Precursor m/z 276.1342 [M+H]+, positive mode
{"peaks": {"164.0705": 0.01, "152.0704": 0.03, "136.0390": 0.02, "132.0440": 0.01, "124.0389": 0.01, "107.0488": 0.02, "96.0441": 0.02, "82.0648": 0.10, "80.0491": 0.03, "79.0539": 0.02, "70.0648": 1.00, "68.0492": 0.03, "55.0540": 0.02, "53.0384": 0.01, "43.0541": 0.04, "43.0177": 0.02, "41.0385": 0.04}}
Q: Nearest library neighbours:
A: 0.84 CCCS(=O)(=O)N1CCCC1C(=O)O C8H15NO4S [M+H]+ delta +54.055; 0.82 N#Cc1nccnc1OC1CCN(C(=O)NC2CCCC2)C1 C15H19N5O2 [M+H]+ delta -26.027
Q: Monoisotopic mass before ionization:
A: 275.1270
Q: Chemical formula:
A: C14H17N3O3
Q: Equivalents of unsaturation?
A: 8
Q: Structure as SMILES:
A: O=C(Nc1cccc2c1OCCO2)NC1C2CNCC21
Q: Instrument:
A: Orbitrap ID-X
Q: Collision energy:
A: NCE 60%
